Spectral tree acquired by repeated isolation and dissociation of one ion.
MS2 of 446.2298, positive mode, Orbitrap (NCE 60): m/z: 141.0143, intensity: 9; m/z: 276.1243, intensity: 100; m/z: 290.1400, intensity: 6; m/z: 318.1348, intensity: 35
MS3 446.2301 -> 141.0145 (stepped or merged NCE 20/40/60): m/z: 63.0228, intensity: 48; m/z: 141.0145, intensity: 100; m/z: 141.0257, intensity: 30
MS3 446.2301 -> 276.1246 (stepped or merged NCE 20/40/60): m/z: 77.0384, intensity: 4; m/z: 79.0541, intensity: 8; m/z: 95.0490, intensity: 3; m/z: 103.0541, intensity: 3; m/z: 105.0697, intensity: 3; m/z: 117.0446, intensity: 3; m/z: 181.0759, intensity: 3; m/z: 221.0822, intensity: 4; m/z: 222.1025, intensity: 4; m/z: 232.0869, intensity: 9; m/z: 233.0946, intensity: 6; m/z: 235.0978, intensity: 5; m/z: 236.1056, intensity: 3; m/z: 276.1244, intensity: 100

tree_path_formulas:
C24H28N7O2+ -(C8H14N2O2)-> C16H14N5+
Which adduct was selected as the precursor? [M+H]+. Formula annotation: C24H27N7O2. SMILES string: Cc1ccc(C)c(-c2cc3c4nnc(CCC(=O)N5CCC(C(N)=O)CC5)n4ccn3n2)c1.
